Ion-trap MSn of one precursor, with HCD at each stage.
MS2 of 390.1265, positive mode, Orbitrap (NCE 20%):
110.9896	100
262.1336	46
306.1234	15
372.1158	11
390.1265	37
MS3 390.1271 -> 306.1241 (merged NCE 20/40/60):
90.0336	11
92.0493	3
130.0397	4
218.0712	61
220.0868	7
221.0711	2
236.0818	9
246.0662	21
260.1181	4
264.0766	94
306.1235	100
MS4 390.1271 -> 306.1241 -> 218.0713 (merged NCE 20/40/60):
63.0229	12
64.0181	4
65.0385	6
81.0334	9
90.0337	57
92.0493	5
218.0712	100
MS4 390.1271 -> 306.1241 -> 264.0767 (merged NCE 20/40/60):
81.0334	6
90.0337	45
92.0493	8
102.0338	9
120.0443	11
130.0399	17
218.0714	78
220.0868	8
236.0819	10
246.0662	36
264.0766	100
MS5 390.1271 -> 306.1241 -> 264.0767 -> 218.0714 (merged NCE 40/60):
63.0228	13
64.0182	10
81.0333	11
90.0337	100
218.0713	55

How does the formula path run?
C22H20N3O2S+ -(C4H4S)-> C18H16N3O2+ -(C4H8O2)-> C14H8N3+
C22H20N3O2S+ -(C4H4S)-> C18H16N3O2+ -(C3H6)-> C15H10N3O2+ -(CH2O2)-> C14H8N3+
ADDUCT: [M+H]+
FORMULA: C22H19N3O2S
SMILES: CC(C)c1ccc(NC(=O)c2cccs2)c(-c2nc3ccccc3[nH]c2=O)c1
